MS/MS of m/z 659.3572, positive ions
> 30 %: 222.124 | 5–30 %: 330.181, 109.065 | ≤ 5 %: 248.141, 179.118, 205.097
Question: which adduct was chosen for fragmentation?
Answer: [2M+H]+
Question: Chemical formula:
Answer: C18H23N3O3
Question: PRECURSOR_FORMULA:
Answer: C36H47N6O6+
Question: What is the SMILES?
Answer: CNC(=O)c1cccc(CCNC(=O)NC(C)c2ccc(C)o2)c1
Question: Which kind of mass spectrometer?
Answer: Bruker timsTOF Pro 2
Question: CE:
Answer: 20 eV
Question: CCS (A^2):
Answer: 245.3
